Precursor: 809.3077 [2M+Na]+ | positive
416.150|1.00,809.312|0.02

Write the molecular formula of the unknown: C21H20FN5O2. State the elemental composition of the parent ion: C42H40F2N10NaO4+. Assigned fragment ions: 416.150 C21H20FN5NaO2+. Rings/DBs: 14. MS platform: Bruker timsTOF Pro 2. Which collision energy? 20 eV. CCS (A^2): 286.7.
